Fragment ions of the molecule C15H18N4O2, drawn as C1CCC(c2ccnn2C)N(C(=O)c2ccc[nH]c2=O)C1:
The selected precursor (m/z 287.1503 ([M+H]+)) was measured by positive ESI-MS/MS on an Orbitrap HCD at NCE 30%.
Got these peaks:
(149.1073 999)|(140.0342 407)|(166.1339 214)|(122.0236 47)|(269.1399 45)|(95.0603 37)|(121.0760 31)|(287.1505 28)
